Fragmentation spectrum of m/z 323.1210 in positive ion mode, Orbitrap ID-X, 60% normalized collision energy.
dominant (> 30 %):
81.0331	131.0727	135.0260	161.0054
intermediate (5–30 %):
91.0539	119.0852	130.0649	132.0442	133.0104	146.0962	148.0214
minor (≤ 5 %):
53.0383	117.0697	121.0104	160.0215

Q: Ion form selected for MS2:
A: [M+H]+
Q: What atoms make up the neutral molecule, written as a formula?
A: C19H18N2OS
Q: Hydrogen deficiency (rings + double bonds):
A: 12
Q: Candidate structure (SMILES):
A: Cc1cc(C)c(C=NNC(=O)c2csc3ccccc23)c(C)c1
Q: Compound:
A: N'-(mesitylmethylene)-1-benzothiophene-3-carbohydrazide
